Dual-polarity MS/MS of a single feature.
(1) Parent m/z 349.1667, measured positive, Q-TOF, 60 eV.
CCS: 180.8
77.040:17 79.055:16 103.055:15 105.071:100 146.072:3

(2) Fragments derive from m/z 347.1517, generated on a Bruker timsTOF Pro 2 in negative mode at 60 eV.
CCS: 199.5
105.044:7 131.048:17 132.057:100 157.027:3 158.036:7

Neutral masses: 348.1594 from 349.1667 as [M+H]+, 348.1590 from 347.1517 as [M-H]-.
FORMULA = C20H20N4O2
FRAGMENTS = from the [M+H]+ precursor, 105.071 C8H9+; 103.055 C8H7+; 79.055 C6H7+; 77.040 C6H5+
SMILES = c1cc(CN2C(=O)CCC2C(=O)Nc2cccc3cn[nH]c23)ccc1C
NAME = N-(1H-indazol-7-yl)-1-[(4-methylphenyl)methyl]-5-oxopyrrolidine-2-carboxamide
